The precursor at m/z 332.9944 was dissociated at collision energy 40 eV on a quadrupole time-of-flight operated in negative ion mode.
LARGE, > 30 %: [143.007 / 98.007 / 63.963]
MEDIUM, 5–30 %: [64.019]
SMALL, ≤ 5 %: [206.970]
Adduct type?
[M-H]-
Deduce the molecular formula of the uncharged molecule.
C12H12ClFN2O2S2
Groups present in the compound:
sulfonamide, benzene ring, thiazole, aryl fluoride, aryl chloride
SMILES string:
Cc1cnc(CNS(=O)(=O)Cc2ccc(F)c(Cl)c2)s1
